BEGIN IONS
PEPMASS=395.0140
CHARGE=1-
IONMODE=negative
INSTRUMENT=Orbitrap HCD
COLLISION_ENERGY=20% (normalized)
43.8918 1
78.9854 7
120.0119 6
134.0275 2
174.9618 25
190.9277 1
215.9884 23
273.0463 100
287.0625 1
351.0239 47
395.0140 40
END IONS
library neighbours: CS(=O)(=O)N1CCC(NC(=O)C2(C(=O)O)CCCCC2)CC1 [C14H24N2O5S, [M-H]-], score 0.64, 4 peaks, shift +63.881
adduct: [M-H]-
candidate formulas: C13H17ClN2O6S2 (-1.0 ppm), C24H10Cl2N2 (-2.1 ppm), C11H9Cl2F3N8O (-4.0 ppm), C10H17FO11S2 (+4.2 ppm), C16H9N6O3PS (+4.6 ppm); 123 CHNOPSFCl formulas within 5 ppm
formula: C13H17ClN2O6S2
groups: carboxylic acid, sulfonamide, benzene ring, aryl chloride
smiles: CS(=O)(=O)N1CCCN(S(=O)(=O)c2cc(Cl)cc(C(=O)O)c2)CC1
